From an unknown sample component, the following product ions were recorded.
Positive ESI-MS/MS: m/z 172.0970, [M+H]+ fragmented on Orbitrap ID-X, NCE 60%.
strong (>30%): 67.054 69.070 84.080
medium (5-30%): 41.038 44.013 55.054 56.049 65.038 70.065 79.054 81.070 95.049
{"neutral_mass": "171.0895", "precursor_ion": "C8H14NO3+", "fragments": "84.080 C5H10N+; 70.065 C4H8N+; 69.070 C5H9+; 67.054 C5H7+; 44.013 CH2NO+", "formula": "C8H13NO3", "rdbe": "3", "groups": "carboxylic acid, lactam", "name": "2-(7-oxoazepan-2-yl)acetic acid", "smiles": "O=C(O)CC1CCCCC(=O)N1"}
